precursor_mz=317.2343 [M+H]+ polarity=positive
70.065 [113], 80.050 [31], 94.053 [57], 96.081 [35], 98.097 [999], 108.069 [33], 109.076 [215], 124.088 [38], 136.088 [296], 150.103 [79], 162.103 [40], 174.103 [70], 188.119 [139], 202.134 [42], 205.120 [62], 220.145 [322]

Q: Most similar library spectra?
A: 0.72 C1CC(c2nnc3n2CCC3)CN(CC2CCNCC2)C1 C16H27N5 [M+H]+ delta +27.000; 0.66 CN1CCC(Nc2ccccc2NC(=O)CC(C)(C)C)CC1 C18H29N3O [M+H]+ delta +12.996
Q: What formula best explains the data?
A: C18H28N4O
Q: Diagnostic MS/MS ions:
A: 70.065 = pyrrolinium (proline/pyrrolidine immonium)
Q: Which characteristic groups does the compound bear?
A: tertiary amine; piperidine; pyrrolidine; pyrimidine
Q: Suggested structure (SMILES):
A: CCc1cc(N2CC3COCC3(CN3CCCCC3)C2)ncn1
Q: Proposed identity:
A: rac-4-[(3aR,6aR)-3a-[(piperidin-1-yl)methyl]-hexahydro-1H-furo[3,4-c]pyrrol-5-yl]-6-ethylpyrimidine
Q: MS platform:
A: Bruker timsTOF Pro 2
Q: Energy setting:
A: 60 eV
Q: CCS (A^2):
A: 180.3
